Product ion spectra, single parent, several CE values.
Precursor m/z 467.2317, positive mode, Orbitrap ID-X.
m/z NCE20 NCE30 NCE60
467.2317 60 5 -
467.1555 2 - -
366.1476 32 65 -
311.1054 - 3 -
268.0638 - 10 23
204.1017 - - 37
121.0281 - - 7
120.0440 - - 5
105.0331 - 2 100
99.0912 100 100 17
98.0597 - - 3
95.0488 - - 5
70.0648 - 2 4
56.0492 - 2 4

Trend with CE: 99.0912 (C5H11N2+) dominant early, 105.0331 (C7H5O+) dominant late.
So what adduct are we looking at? [M+H]+. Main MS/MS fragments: 366.1476 C17H24N3O4S+; 268.0638 C12H14NO4S+; 105.0331 C7H5O+; 99.0912 C5H11N2+. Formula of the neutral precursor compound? C22H34N4O5S. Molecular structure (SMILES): CCC(C)NC(=O)CN1CCN(C(=O)c2ccc(S(=O)(=O)NCC3CCCO3)cc2)CC1.
